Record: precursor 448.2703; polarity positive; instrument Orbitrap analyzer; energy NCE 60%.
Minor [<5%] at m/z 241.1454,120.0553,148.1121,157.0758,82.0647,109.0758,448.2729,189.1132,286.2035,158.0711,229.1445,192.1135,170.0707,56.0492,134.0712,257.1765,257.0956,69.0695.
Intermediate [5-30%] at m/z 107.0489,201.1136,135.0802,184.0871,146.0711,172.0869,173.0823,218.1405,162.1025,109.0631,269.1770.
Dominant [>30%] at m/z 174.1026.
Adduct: [M+H]+
Computed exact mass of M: 447.2634
Best-fit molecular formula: C26H33N5O2
Annotate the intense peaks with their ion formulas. 201.1136 C11H13N4+, 174.1026 C10H12N3+, 107.0489 C7H7O+
What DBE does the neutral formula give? 13
What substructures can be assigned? amide; benzene ring; pyridine; piperidine
Record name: 1-[3'-(CYCLOPENTYLAMINO)-1'H-SPIRO[PIPERIDINE-4,2'-PYRIDO[2,3-B]PYRAZIN]-1-YL]-2-(4-ETHOXYPHENYL)ETHAN-1-ONE
Assigned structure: CCOc1ccc(CC(=O)N2CCC3(CC2)Nc2cccnc2N=C3NC2CCCC2)cc1
